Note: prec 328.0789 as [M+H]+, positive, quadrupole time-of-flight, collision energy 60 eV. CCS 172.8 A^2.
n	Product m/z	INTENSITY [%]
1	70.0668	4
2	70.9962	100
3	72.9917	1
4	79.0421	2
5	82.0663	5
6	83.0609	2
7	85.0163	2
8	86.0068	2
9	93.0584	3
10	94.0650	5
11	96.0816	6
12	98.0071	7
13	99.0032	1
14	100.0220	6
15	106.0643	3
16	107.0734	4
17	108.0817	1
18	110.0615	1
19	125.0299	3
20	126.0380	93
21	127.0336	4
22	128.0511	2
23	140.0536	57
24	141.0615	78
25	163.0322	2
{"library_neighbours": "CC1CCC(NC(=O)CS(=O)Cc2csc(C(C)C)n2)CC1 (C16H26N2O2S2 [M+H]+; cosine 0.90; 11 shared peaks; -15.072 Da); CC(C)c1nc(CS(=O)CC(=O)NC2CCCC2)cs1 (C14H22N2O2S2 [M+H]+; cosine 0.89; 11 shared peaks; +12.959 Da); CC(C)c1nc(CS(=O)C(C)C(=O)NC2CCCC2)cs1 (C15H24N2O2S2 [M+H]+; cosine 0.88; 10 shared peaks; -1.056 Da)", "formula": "C13H17N3O3S2", "fragments": "141.0615 C7H11NS+; 140.0536 C7H10NS+; 126.0380 C6H8NS+", "smiles": "CC(C)c1nc(CS(=O)(=O)Cc2noc(C3CC3)n2)cs1"}
